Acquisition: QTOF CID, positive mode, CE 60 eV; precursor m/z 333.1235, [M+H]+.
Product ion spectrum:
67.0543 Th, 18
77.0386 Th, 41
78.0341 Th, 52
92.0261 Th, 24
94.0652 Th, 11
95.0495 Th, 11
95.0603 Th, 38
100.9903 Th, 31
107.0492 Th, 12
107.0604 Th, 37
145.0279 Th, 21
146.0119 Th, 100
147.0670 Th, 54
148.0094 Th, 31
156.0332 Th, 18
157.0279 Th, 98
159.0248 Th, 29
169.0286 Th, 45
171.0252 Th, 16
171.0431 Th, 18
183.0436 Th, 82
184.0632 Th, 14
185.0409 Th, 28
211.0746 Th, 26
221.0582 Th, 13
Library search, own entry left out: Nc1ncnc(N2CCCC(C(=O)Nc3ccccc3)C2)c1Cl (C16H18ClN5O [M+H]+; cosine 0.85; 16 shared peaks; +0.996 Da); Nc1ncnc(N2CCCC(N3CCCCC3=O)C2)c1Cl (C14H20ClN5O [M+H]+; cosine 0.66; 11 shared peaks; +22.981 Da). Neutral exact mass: 332.1152. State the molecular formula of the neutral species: C15H17ClN6O. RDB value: 10. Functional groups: amide, pyridine, piperidine, pyrimidine, aryl chloride. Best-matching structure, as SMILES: Nc1ncnc(N2CCCC(C(=O)Nc3ccccn3)C2)c1Cl.
